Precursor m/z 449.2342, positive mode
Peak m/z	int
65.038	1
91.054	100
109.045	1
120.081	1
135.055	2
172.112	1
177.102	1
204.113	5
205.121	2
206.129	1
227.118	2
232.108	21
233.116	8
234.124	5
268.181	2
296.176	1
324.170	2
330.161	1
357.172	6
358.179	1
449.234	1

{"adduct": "[M+H]+", "neutral_mass": "448.2275", "candidate_formulas": "C16H35F3N6OS2 (+0.8 ppm), C26H29FN4O2 (-1.2 ppm), C21H38ClN2O4P (+2.6 ppm), C13H37ClN10OS2 (-2.8 ppm); 74 CHNOPSFCl formulas within 5 ppm", "formula": "C26H29FN4O2", "diagnostic_ions": "91.054 = benzyl/tropylium", "smiles": "c1ccccc1CN1CCc2c(nc(C(C)C)n(CC(=O)NCc3ccc(F)cc3)c2=O)C1", "instrument": "Orbitrap ID-X", "collision_energy": "NCE 45"}
